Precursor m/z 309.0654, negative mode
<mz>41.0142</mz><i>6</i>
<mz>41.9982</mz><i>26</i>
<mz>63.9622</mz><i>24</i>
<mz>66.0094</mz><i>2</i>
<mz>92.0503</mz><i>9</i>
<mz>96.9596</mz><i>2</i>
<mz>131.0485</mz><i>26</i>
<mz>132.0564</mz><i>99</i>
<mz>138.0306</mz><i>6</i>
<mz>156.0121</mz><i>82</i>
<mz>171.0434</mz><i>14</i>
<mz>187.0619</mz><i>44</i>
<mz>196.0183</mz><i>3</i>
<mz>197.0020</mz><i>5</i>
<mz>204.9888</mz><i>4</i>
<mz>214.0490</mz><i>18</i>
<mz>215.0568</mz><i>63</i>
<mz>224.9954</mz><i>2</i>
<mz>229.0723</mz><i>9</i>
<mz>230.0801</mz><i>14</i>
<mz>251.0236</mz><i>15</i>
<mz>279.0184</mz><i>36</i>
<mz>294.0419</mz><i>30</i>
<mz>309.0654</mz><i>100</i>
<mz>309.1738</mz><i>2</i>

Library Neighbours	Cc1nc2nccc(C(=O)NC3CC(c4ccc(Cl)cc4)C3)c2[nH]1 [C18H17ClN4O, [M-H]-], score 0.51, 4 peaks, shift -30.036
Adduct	[M-H]-
Candidate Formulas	C12H14N4O4S (-2.9 ppm), C13H20Cl2O4 (-3.8 ppm), C10H13F3N4O2S (+5.0 ppm); 35 CHNOPSFCl formulas within 5 ppm
Formula	C12H14N4O4S
Smiles	COc1ncnc(NS(=O)(=O)c2ccc(N)cc2)c1OC
Name	Sulfadoxine
Instrument	Orbitrap ID-X, MSn scans merged into one pseudo-MS2
Collision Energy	NCE 20/30/40/60 merged
